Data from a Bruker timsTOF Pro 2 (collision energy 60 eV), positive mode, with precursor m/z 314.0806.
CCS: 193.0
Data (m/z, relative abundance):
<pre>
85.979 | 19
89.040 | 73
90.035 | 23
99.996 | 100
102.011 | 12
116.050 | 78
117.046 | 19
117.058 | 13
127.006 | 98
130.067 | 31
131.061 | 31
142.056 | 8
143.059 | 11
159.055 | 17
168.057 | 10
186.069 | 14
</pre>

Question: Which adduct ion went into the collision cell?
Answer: [M+H]+
Question: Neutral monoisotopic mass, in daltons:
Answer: 313.0730
Question: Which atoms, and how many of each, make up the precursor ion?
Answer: C15H13ClN5O+
Question: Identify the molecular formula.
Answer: C15H12ClN5O
Question: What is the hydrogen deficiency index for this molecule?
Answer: 12
Question: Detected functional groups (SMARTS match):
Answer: amide; benzene ring; pyrazole; pyrimidine; aryl chloride
Question: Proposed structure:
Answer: Cc1ncc(Cl)c(C(=O)Nc2cccc(-c3ccn[nH]3)c2)n1
